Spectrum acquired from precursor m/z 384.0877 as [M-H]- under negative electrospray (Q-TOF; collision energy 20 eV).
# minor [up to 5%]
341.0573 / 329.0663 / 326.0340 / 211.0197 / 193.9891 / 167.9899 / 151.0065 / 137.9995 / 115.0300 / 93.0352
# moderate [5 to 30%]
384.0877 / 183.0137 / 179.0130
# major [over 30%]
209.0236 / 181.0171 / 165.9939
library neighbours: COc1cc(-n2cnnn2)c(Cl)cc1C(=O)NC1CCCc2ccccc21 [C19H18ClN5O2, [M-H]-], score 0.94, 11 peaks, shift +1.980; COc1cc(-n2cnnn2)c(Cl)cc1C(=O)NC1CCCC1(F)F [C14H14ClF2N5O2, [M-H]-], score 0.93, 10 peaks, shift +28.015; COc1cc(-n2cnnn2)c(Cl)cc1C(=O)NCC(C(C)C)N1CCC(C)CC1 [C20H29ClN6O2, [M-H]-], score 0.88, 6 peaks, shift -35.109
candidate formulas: C18H16ClN5O3 (+2.1 ppm), C9H20F4N5O3PS (-2.8 ppm), C18H15F4NO4 (+3.3 ppm), C15H22ClF2NO4S (+6.1 ppm), C11H23Cl2F2N3O5 (-8.6 ppm); 151 CHNOPSFCl formulas within 10 ppm
formula: C18H16ClN5O3
fragments: 209.0236 C8H6ClN4O-, 179.0130 C7H4ClN4-, 93.0352 C6H5O-
smiles: COc1cc(-n2cnnn2)c(Cl)cc1C(=O)NC1CCOc2ccccc21
